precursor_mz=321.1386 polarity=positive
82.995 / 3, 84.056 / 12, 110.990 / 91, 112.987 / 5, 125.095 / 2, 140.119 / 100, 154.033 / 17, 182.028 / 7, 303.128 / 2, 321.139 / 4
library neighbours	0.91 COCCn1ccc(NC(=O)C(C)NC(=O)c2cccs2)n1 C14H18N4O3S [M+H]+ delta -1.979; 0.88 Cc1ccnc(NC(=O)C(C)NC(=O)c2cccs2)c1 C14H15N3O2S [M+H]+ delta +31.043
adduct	[M+H]+
formula	C15H20N4O2S
smiles	CC(NC(=O)c1cccs1)C(=O)Nc1cc(C(C)(C)C)n[nH]1
instrument	Bruker timsTOF Pro 2
collision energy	stepped 20/40/60 eV
ccs	182.7
